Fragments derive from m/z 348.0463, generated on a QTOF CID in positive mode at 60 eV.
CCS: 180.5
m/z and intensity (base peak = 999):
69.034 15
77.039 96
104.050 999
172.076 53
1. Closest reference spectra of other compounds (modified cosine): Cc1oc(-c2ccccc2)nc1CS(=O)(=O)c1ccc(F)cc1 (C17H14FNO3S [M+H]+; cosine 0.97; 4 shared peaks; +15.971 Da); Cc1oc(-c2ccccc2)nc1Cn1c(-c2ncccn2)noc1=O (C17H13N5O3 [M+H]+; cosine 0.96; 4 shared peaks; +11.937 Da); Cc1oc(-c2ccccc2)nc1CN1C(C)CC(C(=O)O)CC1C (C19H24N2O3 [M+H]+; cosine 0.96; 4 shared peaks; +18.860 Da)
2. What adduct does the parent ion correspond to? [M+H]+
3. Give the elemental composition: C17H14ClNO3S
4. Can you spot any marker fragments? 77.039 = phenyl
5. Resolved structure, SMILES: Cc1oc(-c2ccccc2)nc1CS(=O)(=O)c1cccc(Cl)c1
6. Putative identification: 4-[(3-chlorobenzenesulfonyl)methyl]-5-methyl-2-phenyl-1,3-oxazole
